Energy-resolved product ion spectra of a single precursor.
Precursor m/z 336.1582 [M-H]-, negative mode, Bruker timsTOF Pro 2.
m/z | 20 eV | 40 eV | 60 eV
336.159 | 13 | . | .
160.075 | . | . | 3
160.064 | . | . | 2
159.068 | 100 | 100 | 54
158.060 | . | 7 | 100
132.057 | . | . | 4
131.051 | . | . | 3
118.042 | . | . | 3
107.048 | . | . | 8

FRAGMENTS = 159.068 C8H7N4-
FORMULA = C17H19N7O
NAME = 3-(1-methyl-4,5,6,7-tetrahydro-1H-indazol-4-yl)-1-[6-(1H-pyrazol-1-yl)pyridin-3-yl]urea
SMILES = Cn1ncc2c1CCCC2NC(=O)Nc1ccc(-n2cccn2)nc1
